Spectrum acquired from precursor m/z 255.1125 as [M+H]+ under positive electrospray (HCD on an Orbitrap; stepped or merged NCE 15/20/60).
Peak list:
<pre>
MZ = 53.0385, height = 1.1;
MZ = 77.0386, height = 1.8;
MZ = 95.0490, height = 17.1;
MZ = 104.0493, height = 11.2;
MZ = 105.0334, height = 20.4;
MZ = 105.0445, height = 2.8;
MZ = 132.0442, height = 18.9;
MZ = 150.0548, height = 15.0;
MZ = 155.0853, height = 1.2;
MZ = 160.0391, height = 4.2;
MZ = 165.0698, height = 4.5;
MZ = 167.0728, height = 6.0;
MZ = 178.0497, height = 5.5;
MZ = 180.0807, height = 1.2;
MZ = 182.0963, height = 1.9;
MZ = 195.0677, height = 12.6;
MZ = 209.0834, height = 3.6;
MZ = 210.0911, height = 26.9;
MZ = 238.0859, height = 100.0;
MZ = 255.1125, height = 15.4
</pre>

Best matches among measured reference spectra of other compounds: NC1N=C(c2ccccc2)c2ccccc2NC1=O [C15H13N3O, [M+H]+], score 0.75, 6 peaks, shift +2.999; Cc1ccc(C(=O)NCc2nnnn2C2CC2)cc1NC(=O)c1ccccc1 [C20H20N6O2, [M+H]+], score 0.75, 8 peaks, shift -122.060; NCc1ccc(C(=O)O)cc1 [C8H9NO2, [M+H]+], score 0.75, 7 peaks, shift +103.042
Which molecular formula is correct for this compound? C15H14N2O2
Report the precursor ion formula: C15H15N2O2+
Which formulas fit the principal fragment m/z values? 238.0859 C15H12NO2+; 210.0911 C14H12NO+; 195.0677 C13H9NO+; 167.0728 C12H9N+; 165.0698 C13H9+; 132.0442 C8H6NO+; 105.0334 C7H5O+; 104.0493 C7H6N+
Best-matching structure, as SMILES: NC(=O)Cc1cccc(C(=O)c2ccccc2)c1N
State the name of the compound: Nepafenac
